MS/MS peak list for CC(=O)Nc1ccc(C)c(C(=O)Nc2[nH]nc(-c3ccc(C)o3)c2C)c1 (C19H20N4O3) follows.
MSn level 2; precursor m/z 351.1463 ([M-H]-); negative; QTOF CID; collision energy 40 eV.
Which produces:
MAJOR [> 30 %]: m/z 134.072 [C7H8N3-]; 146.061 [C9H8NO-]; 176.083 [C9H10N3O-]; 202.062 [C10H8N3O2-]
MODERATE [5–30 %]: m/z 158.038 [C8H4N3O-]; 160.051 [C8H6N3O-]; 174.057 [C10H8NO2-]; 309.137 [C17H17N4O2-]
MINOR [≤ 5 %]: m/z 104.050 [C7H6N-]; 309.142
CCS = 190.5
